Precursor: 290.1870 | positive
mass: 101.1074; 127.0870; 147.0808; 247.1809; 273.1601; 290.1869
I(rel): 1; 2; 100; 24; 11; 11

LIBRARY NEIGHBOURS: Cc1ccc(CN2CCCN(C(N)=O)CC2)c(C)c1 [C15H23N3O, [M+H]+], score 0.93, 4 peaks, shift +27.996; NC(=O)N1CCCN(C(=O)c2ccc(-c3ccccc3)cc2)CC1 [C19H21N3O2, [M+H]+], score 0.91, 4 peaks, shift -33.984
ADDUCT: [M+H]+
NEUTRAL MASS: 289.1790
FORMULA: C16H23N3O2
FRAGMENTS: 273.1601 C16H21N2O2+, 247.1809 C15H23N2O+, 147.0808 C10H11O+
SMILES: C(N)(=O)N1CCCN(C(=O)c2ccc(CCC)cc2)CC1
INSTRUMENT: Bruker timsTOF Pro 2
COLLISION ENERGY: 20 eV
CCS: 170.1
